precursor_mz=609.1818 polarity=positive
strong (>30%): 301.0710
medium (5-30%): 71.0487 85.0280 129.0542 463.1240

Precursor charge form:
[M+H]+
State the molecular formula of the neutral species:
C28H32O15
For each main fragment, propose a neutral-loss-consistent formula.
463.1240 C22H23O11+; 301.0710 C16H13O6+; 85.0280 C4H5O2+
Biosynthetic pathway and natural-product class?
Shikimates and Phenylpropanoids; Flavonoids
Substance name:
diosmin
Which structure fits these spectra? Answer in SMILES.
COc1ccc(-c2cc(=O)c3c(O)cc(OC4OC(COC5OC(C)C(O)C(O)C5O)C(O)C(O)C4O)cc3o2)cc1O
Name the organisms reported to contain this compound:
Citrus reticulata, Citrus deliciosa, among others
Which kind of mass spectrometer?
Orbitrap ID-X
Which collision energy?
20% (normalized)
